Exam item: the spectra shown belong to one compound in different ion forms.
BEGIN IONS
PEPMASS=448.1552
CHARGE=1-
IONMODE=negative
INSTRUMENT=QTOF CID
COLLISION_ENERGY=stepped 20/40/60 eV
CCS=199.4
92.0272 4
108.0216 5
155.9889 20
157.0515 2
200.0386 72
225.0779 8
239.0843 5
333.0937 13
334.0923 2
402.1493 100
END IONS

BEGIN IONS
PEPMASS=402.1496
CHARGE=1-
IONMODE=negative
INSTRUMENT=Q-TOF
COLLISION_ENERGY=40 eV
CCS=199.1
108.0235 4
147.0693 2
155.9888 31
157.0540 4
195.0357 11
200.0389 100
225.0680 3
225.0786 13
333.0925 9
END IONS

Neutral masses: 403.1570 from 448.1552 as [M+HCOO]-; 403.1569 from 402.1496 as [M-H]-.
Elemental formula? C20H25N3O4S
Identify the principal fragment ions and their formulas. from the [M+HCOO]- precursor, 402.1493 C20H24N3O4S-
Substance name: N-benzyl-5-(dimethylsulfamoyl)-2-(morpholin-4-yl)benzamide
Structure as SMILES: CN(C)S(=O)(=O)c1ccc(N2CCOCC2)c(C(=O)NCc2ccccc2)c1
